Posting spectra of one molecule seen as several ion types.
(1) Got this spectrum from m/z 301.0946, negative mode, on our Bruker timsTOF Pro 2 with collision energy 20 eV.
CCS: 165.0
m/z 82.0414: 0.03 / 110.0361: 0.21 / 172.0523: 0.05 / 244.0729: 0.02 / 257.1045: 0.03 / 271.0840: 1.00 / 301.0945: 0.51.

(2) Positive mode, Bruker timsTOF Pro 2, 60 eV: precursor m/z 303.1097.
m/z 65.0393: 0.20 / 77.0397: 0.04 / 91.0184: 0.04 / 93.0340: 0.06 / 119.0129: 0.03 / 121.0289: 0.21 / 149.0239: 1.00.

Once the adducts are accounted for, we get 302.1019 from 301.0946 as [M-H]-, 302.1024 from 303.1097 as [M+H]+.
Formula: C14H14N4O4
Fragments: from the [M+H]+ precursor, 149.0239 C8H5O3+; 121.0289 C7H5O2+; 93.0340 C6H5O+; 77.0397 C6H5+; 65.0393 C5H5+
Smiles: O=C(c1cccc2c1OCO2)N1CCOCC1c1nc[nH]n1
